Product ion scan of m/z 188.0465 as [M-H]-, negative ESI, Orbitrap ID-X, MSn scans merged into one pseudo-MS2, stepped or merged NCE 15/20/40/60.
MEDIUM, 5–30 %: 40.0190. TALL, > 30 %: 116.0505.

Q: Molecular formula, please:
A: C9H7N3O2
Q: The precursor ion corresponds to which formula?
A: C9H6N3O2-
Q: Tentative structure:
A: O=C(O)c1cnnn1-c1ccccc1
